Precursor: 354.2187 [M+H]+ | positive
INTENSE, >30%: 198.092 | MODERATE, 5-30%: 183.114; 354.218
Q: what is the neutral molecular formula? C21H27N3O2
Annotated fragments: 198.092 C13H12NO+; 183.114 C9H15N2O2+
Structure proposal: CC(=O)NCC1CCN(C(=O)c2cccn2CCc2ccccc2)CC1
Which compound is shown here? N-({1-[1-(2-phenylethyl)-1H-pyrrole-2-carbonyl]piperidin-4-yl}methyl)acetamide
Instrument: Bruker timsTOF Pro 2
Collision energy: 20 eV
Collision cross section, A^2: 182.7
